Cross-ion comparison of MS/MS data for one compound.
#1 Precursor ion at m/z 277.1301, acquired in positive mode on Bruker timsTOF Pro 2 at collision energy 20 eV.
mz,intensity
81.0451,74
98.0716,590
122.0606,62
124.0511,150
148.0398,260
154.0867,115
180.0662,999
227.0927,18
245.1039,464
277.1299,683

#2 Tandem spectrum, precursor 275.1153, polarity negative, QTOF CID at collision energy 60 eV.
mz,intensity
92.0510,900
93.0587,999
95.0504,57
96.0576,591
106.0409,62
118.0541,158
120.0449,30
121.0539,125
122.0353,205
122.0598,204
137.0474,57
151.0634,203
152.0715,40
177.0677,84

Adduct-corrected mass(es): 276.1228 from 277.1301 as [M+H]+; 276.1226 from 275.1153 as [M-H]-.
formula: C13H16N4O3
fragments: from the [M-H]- precursor, 122.0598 C7H8NO-, 122.0353 C5H4N3O-, 96.0576 C4H6N3-, 93.0587 C6H7N-, 92.0510 C6H6N-
smiles: COC(=O)c1c(C)[nH]c(C(=O)Nc2c[nH]nc2C)c1C
